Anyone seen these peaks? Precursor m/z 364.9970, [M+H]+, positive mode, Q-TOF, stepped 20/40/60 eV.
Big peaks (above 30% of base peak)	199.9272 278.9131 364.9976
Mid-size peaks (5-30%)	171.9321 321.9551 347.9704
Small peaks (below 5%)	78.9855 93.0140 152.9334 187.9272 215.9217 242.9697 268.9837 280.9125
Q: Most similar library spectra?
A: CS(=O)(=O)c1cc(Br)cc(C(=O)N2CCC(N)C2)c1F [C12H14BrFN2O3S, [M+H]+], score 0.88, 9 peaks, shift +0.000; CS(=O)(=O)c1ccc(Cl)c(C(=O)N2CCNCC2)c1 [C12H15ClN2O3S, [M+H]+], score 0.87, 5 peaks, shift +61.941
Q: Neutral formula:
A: C12H14BrFN2O3S
Q: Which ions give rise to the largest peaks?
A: 347.9704 C12H12BrFNO3S+; 321.9551 C10H10BrFNO3S+; 278.9131 C8H5BrFO3S+; 199.9272 C7H2BrFO+; 171.9321 C6H2BrF+
Q: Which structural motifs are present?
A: amide; sulfone; secondary amine; benzene ring; piperazine; aryl fluoride; aryl bromide
Q: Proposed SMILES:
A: CS(=O)(=O)c1cc(Br)cc(C(=O)N2CCNCC2)c1F
